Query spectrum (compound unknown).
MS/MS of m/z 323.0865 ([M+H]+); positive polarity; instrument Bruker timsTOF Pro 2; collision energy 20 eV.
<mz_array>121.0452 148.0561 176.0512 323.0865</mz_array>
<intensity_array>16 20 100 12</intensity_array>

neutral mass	322.0787
formula	C15H15FN2O3S
rdbe	9
smiles	C#CCN(Cc1coc(-c2ccc(F)cc2)n1)S(=O)(=O)CC
name	N-{[2-(4-fluorophenyl)-1,3-oxazol-4-yl]methyl}-N-(prop-2-yn-1-yl)ethane-1-sulfonamide
